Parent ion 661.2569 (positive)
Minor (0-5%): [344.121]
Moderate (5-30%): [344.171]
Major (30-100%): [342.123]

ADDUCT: [2M+Na]+
FORMULA: C16H18FN3O3
FRAGMENTS: 342.123 C16H18FN3NaO3+
INSTRUMENT: Bruker timsTOF Pro 2
COLLISION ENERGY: 20 eV
CCS: 244.9
